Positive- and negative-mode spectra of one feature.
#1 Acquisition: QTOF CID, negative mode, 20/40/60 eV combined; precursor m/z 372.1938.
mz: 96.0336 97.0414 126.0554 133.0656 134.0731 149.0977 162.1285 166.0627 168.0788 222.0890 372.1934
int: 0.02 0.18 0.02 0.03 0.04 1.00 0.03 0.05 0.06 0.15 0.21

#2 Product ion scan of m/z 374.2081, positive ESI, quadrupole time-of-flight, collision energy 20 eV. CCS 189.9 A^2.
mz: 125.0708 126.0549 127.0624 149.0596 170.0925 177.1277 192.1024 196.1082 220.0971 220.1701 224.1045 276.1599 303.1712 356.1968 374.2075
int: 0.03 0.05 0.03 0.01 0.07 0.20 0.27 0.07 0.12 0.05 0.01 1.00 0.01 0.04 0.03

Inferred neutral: 373.2011 from 372.1938 as [M-H]-, 373.2008 from 374.2081 as [M+H]+
{"formula": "C20H27N3O4", "fragments": "from the [M-H]- precursor, 222.0890 C10H12N3O3-; 168.0788 C7H10N3O2-; 166.0627 C7H8N3O2-; 149.0977 C10H13O-; 97.0414 C4H5N2O-", "smiles": "Cc1cc(NC(=O)CN(C)C(=O)C(C)Oc2ccc(C(C)(C)C)cc2)no1"}
